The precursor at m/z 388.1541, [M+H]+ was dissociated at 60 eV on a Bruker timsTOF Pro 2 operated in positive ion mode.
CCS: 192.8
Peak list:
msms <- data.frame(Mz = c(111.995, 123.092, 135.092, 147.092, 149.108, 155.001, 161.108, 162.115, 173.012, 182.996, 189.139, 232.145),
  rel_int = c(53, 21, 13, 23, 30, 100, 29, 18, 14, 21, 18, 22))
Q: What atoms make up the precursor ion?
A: C19H23ClN5O2+
Q: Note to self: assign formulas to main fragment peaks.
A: 161.108 C10H13N2+, 155.001 C6H4ClN2O+, 149.108 C9H13N2+, 147.092 C9H11N2+, 111.995 C5H3ClN+
Q: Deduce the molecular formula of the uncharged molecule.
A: C19H22ClN5O2
Q: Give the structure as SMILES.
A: c1(C(N)=O)cnc(C(=O)N2CCC(c3ncc4n3CCCC4)CC2)c(Cl)c1
